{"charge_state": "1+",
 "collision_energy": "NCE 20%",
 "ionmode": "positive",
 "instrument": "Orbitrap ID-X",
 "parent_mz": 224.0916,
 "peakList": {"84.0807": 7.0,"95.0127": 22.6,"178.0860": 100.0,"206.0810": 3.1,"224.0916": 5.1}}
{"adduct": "[M+H]+", "neutral_mass": "223.0845", "candidate_formulas": "C9H15F2NOS (+0.4 ppm), C11H13NO4 (-0.6 ppm), C6H14ClN5O2 (+3.2 ppm)", "formula": "C11H13NO4", "smiles": "O=C(O)C1CCCCN1C(=O)c1ccco1", "name": "1-(furan-2-carbonyl)piperidine-2-carboxylic acid"}
